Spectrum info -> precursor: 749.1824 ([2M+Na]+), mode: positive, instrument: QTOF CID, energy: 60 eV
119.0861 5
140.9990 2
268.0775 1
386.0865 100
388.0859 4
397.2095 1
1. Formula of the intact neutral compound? C18H21NO3S2
2. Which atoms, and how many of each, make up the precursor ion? C36H42N2NaO6S4+
3. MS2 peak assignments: 386.0865 C18H21NNaO3S2+, 119.0861 C9H11+
4. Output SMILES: S1(=O)(=O)CCC(N(Cc2ccc(CC)cc2)C(=O)c2cccs2)C1
